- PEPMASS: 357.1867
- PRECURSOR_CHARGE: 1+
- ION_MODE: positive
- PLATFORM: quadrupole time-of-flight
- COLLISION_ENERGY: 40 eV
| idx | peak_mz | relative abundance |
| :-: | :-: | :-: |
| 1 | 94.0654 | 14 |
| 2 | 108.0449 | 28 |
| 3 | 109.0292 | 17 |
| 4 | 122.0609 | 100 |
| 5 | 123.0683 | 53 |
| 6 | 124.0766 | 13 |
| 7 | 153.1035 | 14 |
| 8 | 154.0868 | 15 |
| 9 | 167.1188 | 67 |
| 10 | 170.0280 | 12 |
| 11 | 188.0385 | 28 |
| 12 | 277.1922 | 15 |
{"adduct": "[M+H]+", "fragments": "277.1922 C16H25N2O2+; 188.0385 C7H10NO3S+; 167.1188 C9H15N2O+; 153.1035 C8H13N2O+; 123.0683 C7H9NO+; 122.0609 C7H8NO+; 108.0449 C6H6NO+; 94.0654 C6H8N+", "formula": "C17H28N2O4S", "smiles": "CN(C)C(=O)C1CCS(=O)(=O)C12CN(C(=O)CC1CC(C)(C)C1)C2"}
